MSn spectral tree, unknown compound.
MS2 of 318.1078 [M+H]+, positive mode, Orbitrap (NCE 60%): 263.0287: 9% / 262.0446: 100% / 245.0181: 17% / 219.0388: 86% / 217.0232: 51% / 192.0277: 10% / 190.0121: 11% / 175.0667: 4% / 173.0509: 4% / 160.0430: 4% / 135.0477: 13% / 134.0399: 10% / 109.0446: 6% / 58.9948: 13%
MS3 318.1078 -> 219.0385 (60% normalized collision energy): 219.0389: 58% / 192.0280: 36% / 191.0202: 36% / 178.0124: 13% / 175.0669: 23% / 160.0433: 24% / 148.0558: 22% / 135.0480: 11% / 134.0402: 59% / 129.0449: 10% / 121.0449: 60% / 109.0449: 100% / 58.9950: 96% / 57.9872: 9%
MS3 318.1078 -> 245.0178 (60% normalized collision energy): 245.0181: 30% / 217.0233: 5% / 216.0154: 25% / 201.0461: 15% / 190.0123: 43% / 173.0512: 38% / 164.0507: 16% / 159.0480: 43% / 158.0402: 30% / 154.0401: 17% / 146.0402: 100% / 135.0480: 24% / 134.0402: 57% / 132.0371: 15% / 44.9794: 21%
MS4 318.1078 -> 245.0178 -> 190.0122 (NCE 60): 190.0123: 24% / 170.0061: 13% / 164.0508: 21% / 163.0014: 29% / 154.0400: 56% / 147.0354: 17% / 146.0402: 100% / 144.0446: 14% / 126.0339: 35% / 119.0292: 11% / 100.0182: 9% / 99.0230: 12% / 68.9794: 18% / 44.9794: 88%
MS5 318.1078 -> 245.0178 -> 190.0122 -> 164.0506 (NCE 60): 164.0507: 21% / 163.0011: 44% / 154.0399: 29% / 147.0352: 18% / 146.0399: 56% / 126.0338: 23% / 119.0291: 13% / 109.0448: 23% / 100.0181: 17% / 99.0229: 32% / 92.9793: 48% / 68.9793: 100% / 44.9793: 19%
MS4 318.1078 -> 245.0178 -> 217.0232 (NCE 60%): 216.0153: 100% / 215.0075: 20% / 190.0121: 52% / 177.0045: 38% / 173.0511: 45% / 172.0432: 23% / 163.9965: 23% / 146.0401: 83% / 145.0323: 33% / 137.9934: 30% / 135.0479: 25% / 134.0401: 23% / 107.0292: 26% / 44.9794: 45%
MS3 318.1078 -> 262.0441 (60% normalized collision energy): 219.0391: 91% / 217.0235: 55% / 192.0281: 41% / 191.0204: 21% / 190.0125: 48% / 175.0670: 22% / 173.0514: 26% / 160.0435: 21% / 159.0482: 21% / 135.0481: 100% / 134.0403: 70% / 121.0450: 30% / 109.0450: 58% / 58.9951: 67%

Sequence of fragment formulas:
C16H17FN3OS+ -(C5H9NO)-> C11H8FN2S+
C16H17FN3OS+ -(C4H11N)-> C12H6FN2OS+ -(C2HNO)-> C10H5FNS+
C16H17FN3OS+ -(C4H11N)-> C12H6FN2OS+ -(CO)-> C11H6FN2S+
C16H17FN3OS+ -(C4H8)-> C12H9FN3OS+
formula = C16H16FN3OS
smiles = CC(C)(C)NC(=O)c1csc2nc(-c3ccc(F)cc3)cn12
